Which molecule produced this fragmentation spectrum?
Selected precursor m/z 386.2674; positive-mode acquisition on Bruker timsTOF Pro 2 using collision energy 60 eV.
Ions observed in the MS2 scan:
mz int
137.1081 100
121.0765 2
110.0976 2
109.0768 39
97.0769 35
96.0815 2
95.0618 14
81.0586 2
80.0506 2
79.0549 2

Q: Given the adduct [M+H]+, what is the neutral mass? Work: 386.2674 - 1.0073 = 385.2601 Da.
Even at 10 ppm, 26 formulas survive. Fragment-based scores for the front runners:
C20H31N7O +2.9 ppm, 100%
C20H39N3S2 +4.1 ppm, 100%
C19H35N3O5 +6.4 ppm, 100%
C20H39N3S2 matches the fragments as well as C20H31N7O; still, the formula is C20H31N7O (+2.9 ppm, RDBE 9).
Given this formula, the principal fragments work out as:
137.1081 C8H13N2+, loss of C12H19N5O
109.0768 C6H9N2+, loss of C14H23N5O
97.0769 C5H9N2+, loss of C15H23N5O
95.0618 C5H7N2+, loss of C15H25N5O
Substructures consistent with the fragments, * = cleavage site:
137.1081 *Cc1cn(C)nc1C(C)C
97.0769 *Cc1cn(C)nc1*
95.0618 *Cc1cn(C)nc1*
Everything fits Cc1nc(C(=O)N(C)Cc2cn(C)nc2C(C)C)nc(N2CCC(N)C2)c1C, a C20H31N7O molecule.
